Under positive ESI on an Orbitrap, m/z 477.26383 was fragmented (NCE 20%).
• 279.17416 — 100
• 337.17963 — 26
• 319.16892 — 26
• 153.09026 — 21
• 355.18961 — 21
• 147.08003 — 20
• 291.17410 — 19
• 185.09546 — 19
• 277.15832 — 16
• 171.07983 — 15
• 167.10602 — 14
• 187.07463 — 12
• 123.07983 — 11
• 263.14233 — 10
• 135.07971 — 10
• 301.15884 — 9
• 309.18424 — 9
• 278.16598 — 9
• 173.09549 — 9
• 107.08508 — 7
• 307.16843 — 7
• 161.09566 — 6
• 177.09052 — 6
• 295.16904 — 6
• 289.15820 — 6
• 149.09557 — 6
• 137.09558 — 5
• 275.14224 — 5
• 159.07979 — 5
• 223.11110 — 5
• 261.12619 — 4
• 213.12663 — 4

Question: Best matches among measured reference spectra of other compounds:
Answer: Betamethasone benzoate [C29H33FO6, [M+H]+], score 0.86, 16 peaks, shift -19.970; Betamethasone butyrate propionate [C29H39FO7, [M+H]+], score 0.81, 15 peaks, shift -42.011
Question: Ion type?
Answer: [M+H]+
Question: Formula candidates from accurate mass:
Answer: C18H43Cl2N6O2P (+0.7 ppm), C15H38ClFN10O2S (-1.5 ppm), C27H37FO6 (-1.8 ppm), C20H43ClFN2O5P (-3.5 ppm); 81 CHNOPSFCl formulas within 5 ppm
Question: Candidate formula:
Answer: C27H37FO6
Question: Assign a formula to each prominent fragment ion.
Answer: 337.17963 C22H25O3+, 319.16892 C22H23O2+, 153.09026 C9H13O2+
Question: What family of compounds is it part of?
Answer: Lipids and lipid-like molecules > Steroids and steroid derivatives > Hydroxysteroids
Question: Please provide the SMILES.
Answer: CCCCC(=O)OC1(C(=O)CO)C(C)CC2C3CCC4=CC(=O)C=CC4(C)C3(F)C(O)CC21C
Question: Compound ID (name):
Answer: Betamethasone valerate
